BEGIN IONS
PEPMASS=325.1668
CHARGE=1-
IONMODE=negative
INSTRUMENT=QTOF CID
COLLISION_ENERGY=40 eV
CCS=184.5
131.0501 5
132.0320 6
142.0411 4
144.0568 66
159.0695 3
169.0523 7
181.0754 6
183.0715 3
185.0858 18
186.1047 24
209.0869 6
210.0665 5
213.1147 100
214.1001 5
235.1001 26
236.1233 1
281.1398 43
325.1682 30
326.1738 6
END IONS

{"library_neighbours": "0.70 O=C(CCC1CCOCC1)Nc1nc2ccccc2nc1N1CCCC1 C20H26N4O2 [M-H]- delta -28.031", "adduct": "[M-H]-", "neutral_mass": "326.1743", "candidate_formulas": "C18H22N4O2 (-0.6 ppm), C10H26N6O4S (+1.4 ppm), C17H26O6 (+3.5 ppm), C11H19FN10O (+4.1 ppm); 31 CHNOPSFCl formulas within 10 ppm", "formula": "C18H22N4O2", "smiles": "c1ccc2nc(NC(=O)C3COC(C)C3)c(N3CCCC3)nc2c1", "name": "5-methyl-N-[3-(pyrrolidin-1-yl)quinoxalin-2-yl]oxolane-3-carboxamide"}
